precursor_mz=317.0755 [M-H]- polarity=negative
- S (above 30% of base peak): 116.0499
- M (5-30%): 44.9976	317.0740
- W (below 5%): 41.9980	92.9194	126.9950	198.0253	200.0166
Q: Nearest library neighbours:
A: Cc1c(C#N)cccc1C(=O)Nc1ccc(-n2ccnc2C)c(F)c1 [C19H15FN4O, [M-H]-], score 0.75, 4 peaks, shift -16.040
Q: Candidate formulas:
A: C19H14N2OS (+0.3 ppm), C9H19ClN2O8 (-0.7 ppm), C7H17F2N6O2PS (-3.7 ppm), C14H9F3N6 (-4.1 ppm), C9H15N6O5P (-4.3 ppm); 36 CHNOPSFCl formulas within 5 ppm
Q: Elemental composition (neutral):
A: C19H14N2OS
Q: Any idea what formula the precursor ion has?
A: C19H13N2OS-
Q: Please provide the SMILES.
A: c1ccccc1Cc1nc2scc(-c3ccccc3)c2c(=O)[nH]1
Q: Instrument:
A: Orbitrap ID-X
Q: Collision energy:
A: 60% (normalized)
